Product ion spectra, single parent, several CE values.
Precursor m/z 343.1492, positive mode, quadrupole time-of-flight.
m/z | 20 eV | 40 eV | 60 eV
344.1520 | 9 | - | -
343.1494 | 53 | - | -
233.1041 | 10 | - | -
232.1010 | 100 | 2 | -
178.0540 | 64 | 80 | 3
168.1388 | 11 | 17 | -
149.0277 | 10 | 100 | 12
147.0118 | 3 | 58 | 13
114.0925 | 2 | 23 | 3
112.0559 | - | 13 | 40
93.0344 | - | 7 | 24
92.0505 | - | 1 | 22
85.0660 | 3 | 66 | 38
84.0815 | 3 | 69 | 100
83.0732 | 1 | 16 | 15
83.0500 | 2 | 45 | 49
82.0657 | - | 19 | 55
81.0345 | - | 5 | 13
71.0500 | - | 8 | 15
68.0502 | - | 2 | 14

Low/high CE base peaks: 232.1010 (C10H18NO3S+) / 84.0815 (C5H10N+).
Which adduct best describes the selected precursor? [M+H]+
Exercise: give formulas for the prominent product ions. 232.1010 C10H18NO3S+; 178.0540 C6H12NO3S+; 149.0277 C5H9O3S+; 147.0118 C5H7O3S+; 112.0559 C6H7FN+; 85.0660 C5H9O+; 84.0815 C5H10N+; 83.0732 C5H9N+
Composition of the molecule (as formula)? C16H23FN2O3S
SMILES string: O=S(=O)(CC1CCCO1)N1CCC(Nc2ccccc2F)CC1
